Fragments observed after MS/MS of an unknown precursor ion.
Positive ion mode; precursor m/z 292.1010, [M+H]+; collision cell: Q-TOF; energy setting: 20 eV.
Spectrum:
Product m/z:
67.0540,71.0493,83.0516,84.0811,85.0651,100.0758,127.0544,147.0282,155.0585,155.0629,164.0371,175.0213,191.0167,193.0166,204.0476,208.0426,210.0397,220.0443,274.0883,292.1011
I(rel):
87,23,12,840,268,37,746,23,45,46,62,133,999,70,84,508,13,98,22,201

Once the [M+H]+ adduct is accounted for, M = 292.1010 - 1.0073 = 291.0937 Da.
Got 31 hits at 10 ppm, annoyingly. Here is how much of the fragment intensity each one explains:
C13H11F2N5O +1.9 ppm, 96%
C15H17NO3S +2.8 ppm, 98%
C9H18N5O2PS +6.3 ppm, 98%
C8H14FN7O2S +8.1 ppm, 97%
Tied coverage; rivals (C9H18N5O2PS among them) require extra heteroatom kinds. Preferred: C15H17NO3S, +2.8 ppm, RDBE 8.
Given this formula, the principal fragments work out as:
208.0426 C10H10NO2S+, loss of C5H8O
191.0167 C10H7O2S+, loss of C5H11NO
127.0544 C10H7+, loss of C5H11NO3S
85.0651 C5H9O+, loss of C10H9NO2S
84.0811 C5H10N+, loss of C10H8O3S
Bond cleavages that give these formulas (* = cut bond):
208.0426 *NS(=O)(=O)c1ccc2ccccc2c1
191.0167 *S(=O)(=O)c1ccc2ccccc2c1
127.0544 *c1ccc2ccccc2c1
85.0651 *CC1CCCO1
The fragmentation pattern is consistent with O=S(=O)(NCC1CCCO1)c1ccc2ccccc2c1, formula C15H17NO3S.
